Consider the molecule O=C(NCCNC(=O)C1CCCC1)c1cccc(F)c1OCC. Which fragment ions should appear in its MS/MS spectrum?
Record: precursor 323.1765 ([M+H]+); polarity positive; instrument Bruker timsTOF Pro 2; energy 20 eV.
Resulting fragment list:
[69.071, 4] C5H9+
[97.065, 4] C6H9O+
[139.019, 7] C7H4FO2+
[139.056, 15] C8H8FO+
[139.124, 10] C8H15N2+
[140.108, 34] C8H14NO+
[167.051, 81] C9H8FO2+
[182.061, 3] C9H9FNO2+
[184.077, 2] C9H11FNO2+
[209.109, 36] C11H14FN2O+
[210.093, 100] C11H13FNO2+
[227.120, 100] C11H16FN2O2+
[305.165, 2] C17H22FN2O2+
[323.177, 69] C17H24FN2O3+
CCS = 178.1
